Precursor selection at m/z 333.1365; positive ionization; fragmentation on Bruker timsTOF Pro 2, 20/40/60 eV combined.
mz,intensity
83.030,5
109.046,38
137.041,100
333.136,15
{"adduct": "[M+H]+", "candidate_formulas": "C16H17FN4O3 (+2.3 ppm), C15H21FO7 (+6.3 ppm), C21H17FN2O (-9.8 ppm); 67 CHNOPSFCl formulas within 10 ppm", "formula": "C16H17FN4O3", "fragments": "137.041 C8H6FO+; 109.046 C7H6F+", "groups": "amide; benzene ring; pyrrolidine; aryl fluoride", "smiles": "C12(c3nnc(N)o3)COCC1CN(C(=O)c1ccc(F)cc1C)C2"}
